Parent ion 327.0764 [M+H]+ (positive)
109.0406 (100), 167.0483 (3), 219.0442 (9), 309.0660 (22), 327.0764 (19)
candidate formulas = C15H11ClN6O (+2.6 ppm), C8H18F3N2O4PS (+4.4 ppm), C14H12F2N2O5 (-7.1 ppm), C12H11FN4O6 (+8.8 ppm), C8H16ClN6O4P (+9.8 ppm); 92 CHNOPSFCl formulas within 10 ppm
formula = C15H11ClN6O
groups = amide, nitrile, benzene ring, pyrazole, aryl chloride
smiles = Cc1cc(C(=O)Nc2ccn(-c3ccc(C#N)cc3Cl)n2)[nH]n1
name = N-[1-(2-chloro-4-cyanophenyl)-1H-pyrazol-3-yl]-3-methyl-1H-pyrazole-5-carboxamide
instrument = Bruker timsTOF Pro 2
collision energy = stepped 20/40/60 eV
ccs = 178.7
